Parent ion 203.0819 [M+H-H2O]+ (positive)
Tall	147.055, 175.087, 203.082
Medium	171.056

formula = C11H12N2O3
fragments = 175.087 C10H11N2O+, 171.056 C10H7N2O+, 147.055 C8H7N2O+
groups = carboxylic acid, urea, benzene ring
smiles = O=C(O)c1cccc(N2CCCNC2=O)c1
instrument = Orbitrap ID-X
collision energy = NCE 30%
